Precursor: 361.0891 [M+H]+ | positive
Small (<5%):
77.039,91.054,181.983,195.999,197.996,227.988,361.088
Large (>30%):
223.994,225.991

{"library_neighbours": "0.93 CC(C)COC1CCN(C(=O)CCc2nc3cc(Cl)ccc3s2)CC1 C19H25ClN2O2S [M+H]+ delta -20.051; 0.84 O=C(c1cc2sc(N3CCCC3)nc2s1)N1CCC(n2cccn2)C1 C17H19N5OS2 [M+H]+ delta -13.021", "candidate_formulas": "C13H20Cl2F2N2O3 (-0.2 ppm), C17H17ClN4OS (+1.8 ppm), C15H19ClFN2O3P (+3.4 ppm); 134 CHNOPSFCl formulas within 10 ppm", "formula": "C17H17ClN4OS", "groups": "amide, benzene ring, thiazole, aryl chloride, alkyne", "smiles": "C#CCCC1(CCNC(=O)CCc2nc3cc(Cl)ccc3s2)N=N1", "instrument": "Bruker timsTOF Pro 2", "collision_energy": "20 eV", "ccs": "185.1"}
